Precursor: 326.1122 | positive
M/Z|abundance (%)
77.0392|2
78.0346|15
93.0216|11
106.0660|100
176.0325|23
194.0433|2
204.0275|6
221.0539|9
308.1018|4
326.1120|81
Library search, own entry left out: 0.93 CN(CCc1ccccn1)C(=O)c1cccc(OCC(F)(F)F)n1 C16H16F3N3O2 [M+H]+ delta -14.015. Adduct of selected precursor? [M+H]+. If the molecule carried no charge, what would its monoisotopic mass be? 325.1038. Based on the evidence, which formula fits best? C15H14F3N3O2. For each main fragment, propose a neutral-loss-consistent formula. 221.0539 C8H8F3N2O2+; 204.0275 C8H5F3NO2+; 176.0325 C7H5F3NO+. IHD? 9. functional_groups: amide; pyridine; trifluoromethyl. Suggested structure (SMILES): c1cccnc1C(C)NC(=O)c1cccc(OCC(F)(F)F)n1. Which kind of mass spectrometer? Bruker timsTOF Pro 2. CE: stepped 20/40/60 eV.
